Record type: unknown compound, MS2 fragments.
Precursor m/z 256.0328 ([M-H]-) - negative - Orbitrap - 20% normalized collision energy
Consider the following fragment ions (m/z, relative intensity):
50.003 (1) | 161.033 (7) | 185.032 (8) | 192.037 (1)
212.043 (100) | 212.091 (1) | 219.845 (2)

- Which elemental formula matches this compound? C10H6F3N3O2
- Propose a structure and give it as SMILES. n1(-c2ccc(C(F)(F)F)cn2)ccc(C(=O)O)n1
